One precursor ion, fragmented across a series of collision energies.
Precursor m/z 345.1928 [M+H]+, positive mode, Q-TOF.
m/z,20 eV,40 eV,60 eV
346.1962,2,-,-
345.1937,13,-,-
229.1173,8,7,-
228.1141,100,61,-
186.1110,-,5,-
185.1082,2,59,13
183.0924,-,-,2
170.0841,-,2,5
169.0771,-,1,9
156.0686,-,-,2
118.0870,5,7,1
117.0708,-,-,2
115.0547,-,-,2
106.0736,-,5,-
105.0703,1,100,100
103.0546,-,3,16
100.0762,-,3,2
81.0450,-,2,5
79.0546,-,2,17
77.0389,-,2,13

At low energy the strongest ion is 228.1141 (C13H14N3O+), but at high energy 105.0703 (C8H9+) outgrows it.
1. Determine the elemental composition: C18H24N4O3
2. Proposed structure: O=C(NCc1nccn1CCc1ccccc1)N1CC(O)CC1CO
